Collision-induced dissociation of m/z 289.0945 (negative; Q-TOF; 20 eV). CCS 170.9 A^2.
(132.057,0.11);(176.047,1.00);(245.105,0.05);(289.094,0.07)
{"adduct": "[M-H]-", "formula": "C13H14N4O4", "fragments": "245.105 C12H13N4O2-; 132.057 C7H6N3-", "smiles": "Cn1nnc2cc(C(=O)N3CCOCC3C(=O)O)ccc21"}
